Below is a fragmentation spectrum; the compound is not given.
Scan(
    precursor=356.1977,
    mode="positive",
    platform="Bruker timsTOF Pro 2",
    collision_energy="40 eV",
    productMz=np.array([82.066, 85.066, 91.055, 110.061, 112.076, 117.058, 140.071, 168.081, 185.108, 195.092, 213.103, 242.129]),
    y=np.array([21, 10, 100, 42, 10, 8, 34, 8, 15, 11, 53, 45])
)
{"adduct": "[M+H]+", "formula": "C20H25N3O3", "smiles": "c1(Cc2ccccc2)noc(C2(OC)CCN(C(=O)CC3CC3)CC2)n1", "name": "1-[4-(3-benzyl-1,2,4-oxadiazol-5-yl)-4-methoxypiperidin-1-yl]-2-cyclopropylethan-1-one"}
